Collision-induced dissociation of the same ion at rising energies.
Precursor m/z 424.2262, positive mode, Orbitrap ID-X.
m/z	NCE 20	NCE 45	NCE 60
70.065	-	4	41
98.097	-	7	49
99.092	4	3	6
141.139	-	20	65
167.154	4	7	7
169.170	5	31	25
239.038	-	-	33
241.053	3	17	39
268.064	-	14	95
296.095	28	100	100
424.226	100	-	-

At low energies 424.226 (C24H31ClN5+) dominates the spectrum; 296.095 (C17H15ClN3+) does so at high energies.
Ionization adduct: [M+H]+
Anyone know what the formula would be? C24H30ClN5
Tentative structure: CCCN1CCN(CCCNc2nc(-c3ccc(Cl)cc3)nc3ccccc23)CC1
Identity: 2-(4-chlorophenyl)-N-[3-(4-propylpiperazin-1-yl)propyl]quinazolin-4-amine
